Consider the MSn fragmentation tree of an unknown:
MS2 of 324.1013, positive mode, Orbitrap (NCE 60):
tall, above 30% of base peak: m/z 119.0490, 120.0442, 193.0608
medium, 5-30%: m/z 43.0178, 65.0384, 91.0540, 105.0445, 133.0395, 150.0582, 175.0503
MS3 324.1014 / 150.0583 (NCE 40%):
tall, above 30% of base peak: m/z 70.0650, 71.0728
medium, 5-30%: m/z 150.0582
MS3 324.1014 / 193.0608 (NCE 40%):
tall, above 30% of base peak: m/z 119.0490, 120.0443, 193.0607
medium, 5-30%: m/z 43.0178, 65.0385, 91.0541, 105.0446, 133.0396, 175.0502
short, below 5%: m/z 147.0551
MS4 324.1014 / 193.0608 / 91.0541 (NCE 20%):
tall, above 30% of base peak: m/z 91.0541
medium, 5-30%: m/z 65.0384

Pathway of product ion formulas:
C14H18N3O4S+, minus C9H6N2O2 gives C5H12NO2S+
Q: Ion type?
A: [M+H]+
Q: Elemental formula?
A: C14H17N3O4S
Q: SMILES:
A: Cc1ccc(-c2cc(C(=O)N3CCC(S(C)(=O)=O)C3)n[nH]2)o1
